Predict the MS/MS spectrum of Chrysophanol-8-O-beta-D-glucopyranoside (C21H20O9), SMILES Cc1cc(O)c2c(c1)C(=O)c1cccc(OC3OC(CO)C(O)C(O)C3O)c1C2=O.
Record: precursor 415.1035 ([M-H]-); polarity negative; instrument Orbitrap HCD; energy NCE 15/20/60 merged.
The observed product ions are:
Major (>30%): m/z 253.0493 [C15H9O4-]
Moderate (5-30%): m/z 225.0544 [C14H9O3-], 239.0701 [C15H11O3-], 277.0495 [C17H9O4-], 295.0601 [C17H11O5-]
Minor (<5%): m/z 101.0237 [C4H5O3-], 113.0238 [C5H5O3-], 249.0545 [C16H9O3-], 266.0573 [C16H10O4-], 267.0651 [C16H11O4-]
